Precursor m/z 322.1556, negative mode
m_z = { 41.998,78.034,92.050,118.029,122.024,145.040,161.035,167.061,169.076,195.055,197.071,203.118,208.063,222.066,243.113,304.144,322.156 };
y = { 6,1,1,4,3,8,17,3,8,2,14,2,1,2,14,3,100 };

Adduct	[M-H]-
Neutral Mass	323.1634
Formula	C19H21N3O2
Smiles	O=C(Nc1ccccc1C(=O)NC1CCCCC1)c1ccncc1
Instrument	Orbitrap ID-X
Collision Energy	stepped or merged NCE 20/45/60
